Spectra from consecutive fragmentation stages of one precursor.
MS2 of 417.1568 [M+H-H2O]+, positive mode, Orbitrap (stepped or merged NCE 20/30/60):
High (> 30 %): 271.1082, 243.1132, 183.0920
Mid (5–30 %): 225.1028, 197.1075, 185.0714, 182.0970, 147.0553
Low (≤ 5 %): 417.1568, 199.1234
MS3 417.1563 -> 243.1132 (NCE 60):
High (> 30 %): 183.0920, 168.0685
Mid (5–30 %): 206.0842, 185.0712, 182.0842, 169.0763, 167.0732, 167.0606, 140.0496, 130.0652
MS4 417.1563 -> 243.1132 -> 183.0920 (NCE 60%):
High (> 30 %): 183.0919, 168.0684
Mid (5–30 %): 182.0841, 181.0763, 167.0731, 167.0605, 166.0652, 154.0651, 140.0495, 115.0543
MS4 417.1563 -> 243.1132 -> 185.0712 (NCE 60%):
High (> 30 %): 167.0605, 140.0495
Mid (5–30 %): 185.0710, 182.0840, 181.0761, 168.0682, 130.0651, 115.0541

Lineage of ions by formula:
C23H21N4O4+ -(C9H6N2O2)-> C14H15N2O2+ -(C2H4O2)-> C12H11N2+
C23H21N4O4+ -(C9H6N2O2)-> C14H15N2O2+ -(C3H6O)-> C11H9N2O+
FORMULA: C23H22N4O5
SMILES: CC1(C)NC2N(C1=O)c1ccccc1C2(O)CC(C(=O)O)n1cnc2ccccc2c1=O
NAME: Tryptoquivaline Q
